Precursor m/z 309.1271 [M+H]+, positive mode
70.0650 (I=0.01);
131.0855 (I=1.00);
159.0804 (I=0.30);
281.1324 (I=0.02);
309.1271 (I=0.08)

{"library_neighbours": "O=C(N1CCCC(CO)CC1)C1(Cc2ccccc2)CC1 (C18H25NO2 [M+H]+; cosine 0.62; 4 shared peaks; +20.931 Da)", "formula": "C15H20N2O3S", "fragments": "159.0804 C11H11O+, 131.0855 C10H11+", "smiles": "Cc1cccc(C2(C(=O)N3CCC(S(N)(=O)=O)C3)CC2)c1", "instrument": "Orbitrap ID-X", "collision_energy": "NCE 20"}
